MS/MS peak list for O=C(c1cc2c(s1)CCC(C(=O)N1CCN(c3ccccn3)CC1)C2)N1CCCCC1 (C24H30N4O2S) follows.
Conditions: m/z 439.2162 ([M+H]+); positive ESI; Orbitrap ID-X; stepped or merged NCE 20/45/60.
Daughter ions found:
69.0697 / 9 <C5H9+>, 84.0807 / 8 <C5H10N+>, 112.0756 / 12 <C6H10NO+>, 121.0760 / 41 <C7H9N2+>, 135.0263 / 10 <C8H7S+>, 137.0420 / 61 <C8H9S+>, 161.0949 / 4 <C9H11N3+>, 162.1026 / 18 <C9H12N3+>, 163.0213 / 17 <C9H7OS+>, 164.1183 / 40 <C9H14N3+>, 191.0161 / 4 <C10H7O2S+>, 220.1160 / 3 <C13H18NS+>, 248.1106 / 30 <C14H18NOS+>, 326.1321 / 4 <C18H20N3OS+>, 354.1268 / 68 <C19H20N3O2S+>, 439.2155 / 100 <C24H31N4O2S+>
